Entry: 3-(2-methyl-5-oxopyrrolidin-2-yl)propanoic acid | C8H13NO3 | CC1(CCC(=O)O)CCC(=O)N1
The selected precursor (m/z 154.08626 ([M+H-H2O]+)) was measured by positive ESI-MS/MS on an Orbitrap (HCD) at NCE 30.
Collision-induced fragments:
154.08604 999
111.08016 859
109.06455 492
84.08048 380
81.06959 366
55.05396 227
93.06960 206
83.08521 189
95.04894 85
126.09095 77
